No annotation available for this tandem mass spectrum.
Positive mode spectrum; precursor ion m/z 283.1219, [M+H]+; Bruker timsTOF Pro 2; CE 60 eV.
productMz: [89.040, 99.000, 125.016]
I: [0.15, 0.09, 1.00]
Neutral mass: 282.1135. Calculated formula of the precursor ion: C14H20ClN2O2+. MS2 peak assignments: 125.016 C7H6Cl+, 89.040 C7H5+. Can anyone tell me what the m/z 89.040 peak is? C7H5+. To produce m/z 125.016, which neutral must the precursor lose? C7H14N2O2. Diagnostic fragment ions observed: 125.016 = chlorobenzyl. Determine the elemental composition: C14H19ClN2O2. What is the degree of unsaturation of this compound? 6. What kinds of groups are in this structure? amide, secondary amine, benzene ring, aryl chloride. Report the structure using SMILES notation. NC(=O)C1(CNCc2ccc(Cl)cc2)CCOCC1.
